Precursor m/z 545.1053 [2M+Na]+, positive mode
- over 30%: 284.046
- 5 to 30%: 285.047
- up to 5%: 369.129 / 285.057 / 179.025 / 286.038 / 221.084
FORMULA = C12H11N3O2S
SMILES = CCc1c(C)sc2nc(-c3ccon3)[nH]c(=O)c12
NAME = 5-ethyl-6-methyl-2-(1,2-oxazol-3-yl)-3H,4H-thieno[2,3-d]pyrimidin-4-one
INSTRUMENT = Bruker timsTOF Pro 2
COLLISION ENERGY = 20 eV
CCS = 224.3
